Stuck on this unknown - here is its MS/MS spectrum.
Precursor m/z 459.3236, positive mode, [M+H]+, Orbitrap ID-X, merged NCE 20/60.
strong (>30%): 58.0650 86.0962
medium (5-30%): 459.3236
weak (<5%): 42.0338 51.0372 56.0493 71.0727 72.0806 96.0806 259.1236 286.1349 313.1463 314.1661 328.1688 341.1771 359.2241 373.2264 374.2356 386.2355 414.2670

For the [M+H]+ case the neutral comes to 459.3236 - 1.0073 = 458.3163 Da.
27 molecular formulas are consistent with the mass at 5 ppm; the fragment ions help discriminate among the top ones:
C28H38N6 +1.2 ppm, 46%
C20H39F5N6 +1.5 ppm, 44%
C20H42N8O2S +2.6 ppm, 44%
Candidate C28H38N6 preferred (+1.2 ppm, RDBE 13); candidates such as C20H39F5N6 achieve the same coverage only with more heteroatom kinds.
Subformula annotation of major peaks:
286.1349 C19H16N3+, loss of C9H23N3
86.0962 C5H12N+, loss of C23H27N5
58.0650 C3H8N+, loss of C25H31N5; dimethyliminium
The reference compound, Cc1cc(NCCCN(C)C)c2ccc3c(ccc4c(NCCCN(C)C)cc(C)nc43)c2n1, has the formula C28H38N6.
